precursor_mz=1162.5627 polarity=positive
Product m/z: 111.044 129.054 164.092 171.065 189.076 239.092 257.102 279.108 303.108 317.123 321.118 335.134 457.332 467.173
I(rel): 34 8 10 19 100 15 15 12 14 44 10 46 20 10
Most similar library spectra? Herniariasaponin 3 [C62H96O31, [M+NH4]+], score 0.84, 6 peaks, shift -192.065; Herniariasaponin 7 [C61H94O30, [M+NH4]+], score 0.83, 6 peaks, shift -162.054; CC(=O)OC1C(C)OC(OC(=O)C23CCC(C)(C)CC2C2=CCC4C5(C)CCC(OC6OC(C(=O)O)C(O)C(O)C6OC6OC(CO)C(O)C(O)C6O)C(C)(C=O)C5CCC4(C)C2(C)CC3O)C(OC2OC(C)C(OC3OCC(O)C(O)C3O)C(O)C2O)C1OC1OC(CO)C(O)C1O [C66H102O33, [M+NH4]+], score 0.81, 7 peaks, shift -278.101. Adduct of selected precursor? [M+NH4]+. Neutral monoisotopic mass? 1144.5302. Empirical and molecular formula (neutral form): C55H84O25. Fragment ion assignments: 335.134 C14H23O9+; 317.123 C14H21O8+; 189.076 C8H13O5+. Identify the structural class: Lipids and lipid-like molecules > Prenol lipids > Terpene glycosides. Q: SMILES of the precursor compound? CC(=O)OC1C(C)OC(OC(=O)C23CCC(C)(C)CC2C2=CCC4C5(C)CC(O)C(OC6OC(C(=O)O)C(O)C(O)C6O)C(C)(C(=O)O)C5CCC4(C)C2(C)CC3)C(OC2OC(C)C(O)C(O)C2O)C1OC1OCC(O)(CO)C1O. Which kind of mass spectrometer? Orbitrap ID-X. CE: NCE 15%.
